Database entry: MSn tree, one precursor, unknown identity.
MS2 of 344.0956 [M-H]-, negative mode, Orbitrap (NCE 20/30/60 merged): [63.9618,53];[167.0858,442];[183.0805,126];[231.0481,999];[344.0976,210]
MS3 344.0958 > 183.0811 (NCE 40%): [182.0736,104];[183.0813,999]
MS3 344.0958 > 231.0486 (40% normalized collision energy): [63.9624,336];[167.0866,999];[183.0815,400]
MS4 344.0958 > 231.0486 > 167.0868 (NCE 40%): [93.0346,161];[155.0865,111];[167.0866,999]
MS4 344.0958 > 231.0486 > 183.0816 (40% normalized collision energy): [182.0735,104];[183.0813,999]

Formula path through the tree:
C18H18NO4S- -(C5H7NO2)-> C13H11O2S- -(O2S)-> C13H11-
C18H18NO4S- -(C5H7NO2)-> C13H11O2S- -(OS)-> C13H11O-
Q: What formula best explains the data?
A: C18H19NO4S
Q: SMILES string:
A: C1CCC(C(=O)O)N1S(=O)(=O)c1ccc(-c2ccc(C)cc2)cc1
Q: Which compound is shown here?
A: ((4'-methyl-[1,1'-biphenyl]-4-yl)sulfonyl)proline
